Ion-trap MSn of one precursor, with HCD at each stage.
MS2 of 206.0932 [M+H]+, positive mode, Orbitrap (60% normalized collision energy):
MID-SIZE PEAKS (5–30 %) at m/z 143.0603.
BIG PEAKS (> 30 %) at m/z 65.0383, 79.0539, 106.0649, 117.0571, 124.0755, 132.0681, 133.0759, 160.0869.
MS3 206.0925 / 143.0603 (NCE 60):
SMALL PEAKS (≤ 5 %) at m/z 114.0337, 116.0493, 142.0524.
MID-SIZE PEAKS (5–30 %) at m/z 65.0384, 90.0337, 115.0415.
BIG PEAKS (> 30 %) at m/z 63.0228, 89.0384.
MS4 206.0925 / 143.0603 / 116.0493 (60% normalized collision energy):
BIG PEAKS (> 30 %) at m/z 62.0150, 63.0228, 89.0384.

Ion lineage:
C10H12N3O2+, minus CH5NO2 gives C9H7N2+, minus CHN gives C8H6N+
Predicted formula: C10H11N3O2
Identify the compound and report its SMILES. Cc1cnc2c(c1)c(C)nn2CC(=O)O
